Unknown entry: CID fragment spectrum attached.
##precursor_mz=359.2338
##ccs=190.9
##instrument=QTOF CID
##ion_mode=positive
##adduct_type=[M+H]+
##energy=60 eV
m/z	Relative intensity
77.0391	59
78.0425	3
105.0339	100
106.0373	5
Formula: C21H30N2O3
Smiles: CCCN(C(=O)C1CCOC1C)C1CCN(C(=O)c2ccccc2)CC1
Name: N-(1-benzoylpiperidin-4-yl)-2-methyl-N-propyloxolane-3-carboxamide
